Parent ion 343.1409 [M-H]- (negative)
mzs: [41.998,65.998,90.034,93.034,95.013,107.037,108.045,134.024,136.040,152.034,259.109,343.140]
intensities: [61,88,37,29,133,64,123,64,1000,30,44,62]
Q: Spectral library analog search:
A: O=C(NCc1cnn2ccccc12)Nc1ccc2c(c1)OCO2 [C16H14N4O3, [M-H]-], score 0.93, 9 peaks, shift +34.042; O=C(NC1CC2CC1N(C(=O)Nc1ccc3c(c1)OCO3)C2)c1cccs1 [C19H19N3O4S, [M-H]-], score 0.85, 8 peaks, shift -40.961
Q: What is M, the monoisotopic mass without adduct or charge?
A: 344.1485
Q: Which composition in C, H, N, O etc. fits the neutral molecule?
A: C17H20N4O4
Q: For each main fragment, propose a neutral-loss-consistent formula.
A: 136.040 C7H6NO2-; 108.045 C6H6NO-; 65.998 C3NO-
Q: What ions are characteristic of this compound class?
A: 41.998 = cyanate
Q: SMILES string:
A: Cc1noc(C2(NC(=O)Nc3ccc4c(c3)OCO4)CCCCC2)n1
Q: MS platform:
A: Orbitrap ID-X
Q: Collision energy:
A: NCE 20/30/60 merged
